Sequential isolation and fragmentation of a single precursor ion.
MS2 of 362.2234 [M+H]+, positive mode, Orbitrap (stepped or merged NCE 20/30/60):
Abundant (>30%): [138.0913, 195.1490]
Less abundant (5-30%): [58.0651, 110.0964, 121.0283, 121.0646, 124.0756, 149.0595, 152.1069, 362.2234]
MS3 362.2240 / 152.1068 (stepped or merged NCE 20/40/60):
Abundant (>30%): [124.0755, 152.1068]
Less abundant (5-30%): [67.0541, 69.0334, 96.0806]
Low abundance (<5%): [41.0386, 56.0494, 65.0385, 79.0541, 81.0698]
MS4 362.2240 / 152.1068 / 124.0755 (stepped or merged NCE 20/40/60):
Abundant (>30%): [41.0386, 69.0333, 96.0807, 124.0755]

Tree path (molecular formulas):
C20H29FN3O2+, minus C11H15FN2O gives C9H14NO+, minus C2H4 gives C7H10NO+
Predicted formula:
C20H28FN3O2
Proposed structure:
CC(C(=O)N(C)Cc1cccc(F)c1)N1CCC(N2CCCC2=O)CC1
